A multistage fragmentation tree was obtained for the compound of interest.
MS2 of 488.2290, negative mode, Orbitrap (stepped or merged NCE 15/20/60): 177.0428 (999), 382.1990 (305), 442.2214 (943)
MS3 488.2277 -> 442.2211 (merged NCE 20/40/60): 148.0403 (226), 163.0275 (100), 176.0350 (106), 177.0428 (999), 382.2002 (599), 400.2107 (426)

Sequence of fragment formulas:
C26H34NO8- -(CH2O2)-> C25H32NO6-
ADDUCT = [M+HCOO]-
FORMULA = C25H33NO6
CLASS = Organoheterocyclic compounds > Isoindoles and derivatives > Isoindoles
SMILES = N1Cc2c(cc(O)c3c2OC2(C3)C(C)CCC3C(C)(C)C(O)C(OC(C)=O)CC32C)C1=O
NAME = Stachyin A
